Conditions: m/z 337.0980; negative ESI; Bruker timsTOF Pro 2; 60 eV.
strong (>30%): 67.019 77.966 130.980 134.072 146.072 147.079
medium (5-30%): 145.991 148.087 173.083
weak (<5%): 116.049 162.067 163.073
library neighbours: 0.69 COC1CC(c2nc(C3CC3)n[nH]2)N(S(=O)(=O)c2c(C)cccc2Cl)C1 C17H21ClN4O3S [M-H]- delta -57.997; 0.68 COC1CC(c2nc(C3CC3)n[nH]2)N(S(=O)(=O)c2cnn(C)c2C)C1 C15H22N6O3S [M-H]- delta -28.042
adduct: [M-H]-
formula: C14H18N4O4S
fragments: 146.072 C8H8N3-, 134.072 C7H8N3-, 67.019 C4H3O-
groups: methoxy, sulfonamide, pyrrolidine, furan
smiles: S(=O)(=O)(c1ccco1)N1CC(OC)CC1c1nc(C2CC2)n[nH]1
name: 3-cyclopropyl-5-[(2S,4R)-1-(furan-2-sulfonyl)-4-methoxypyrrolidin-2-yl]-1H-1,2,4-triazole
